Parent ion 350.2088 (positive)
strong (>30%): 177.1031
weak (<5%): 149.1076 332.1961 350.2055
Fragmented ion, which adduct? [M+H]+
What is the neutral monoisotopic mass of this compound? 349.2002
Formula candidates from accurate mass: C16H32FN3S2 (-1.8 ppm), C18H27N3O4 (+3.9 ppm), C15H28F5NO2 (-7.1 ppm); 30 CHNOPSFCl formulas within 10 ppm
Composition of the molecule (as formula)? C18H27N3O4
Which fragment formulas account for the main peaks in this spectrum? 177.1031 C10H13N2O+; 149.1076 C9H13N2+
What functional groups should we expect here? carboxylic acid; amide; pyrazole
Common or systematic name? 3-[(5-cyclopropyl-1-propyl-1H-pyrazol-4-yl)formamido]-2-(oxan-4-yl)propanoic acid
Canonical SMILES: CCCn1ncc(C(=O)NCC(C(=O)O)C2CCOCC2)c1C1CC1
Instrument: Bruker timsTOF Pro 2
Collision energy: 20 eV
Collision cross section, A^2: 187.4
